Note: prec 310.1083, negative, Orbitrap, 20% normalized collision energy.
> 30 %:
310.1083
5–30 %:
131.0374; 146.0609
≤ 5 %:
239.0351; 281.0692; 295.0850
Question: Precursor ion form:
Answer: [M-H]-
Question: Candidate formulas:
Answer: C18H17NO4 (-0.6 ppm), C9H19FN5O4P (-0.9 ppm), C6H17F4N7OS (+1.4 ppm); 24 CHNOPSFCl formulas within 5 ppm
Question: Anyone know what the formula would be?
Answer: C18H17NO4
Question: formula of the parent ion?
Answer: C18H16NO4-
Question: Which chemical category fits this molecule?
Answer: Benzenoids / Phenol ethers
Question: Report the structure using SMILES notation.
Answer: CCOc1ccc(-c2oncc2-c2ccc(OC)cc2)c(O)c1
Question: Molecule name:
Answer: 5-ethoxy-2-[4-(4-methoxyphenyl)-1,2-oxazol-5-yl]phenol
